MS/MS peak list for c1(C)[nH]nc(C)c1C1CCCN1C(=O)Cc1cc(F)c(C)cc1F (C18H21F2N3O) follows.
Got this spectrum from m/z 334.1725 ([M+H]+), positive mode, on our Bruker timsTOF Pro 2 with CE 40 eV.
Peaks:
# Major [30-100%]
70.0657 141.0520
# Moderate [5-30%]
97.0765 149.1082
# Minor [0-5%]
68.0498 93.0581 108.0813 109.0771 134.0849
CCS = 176.8
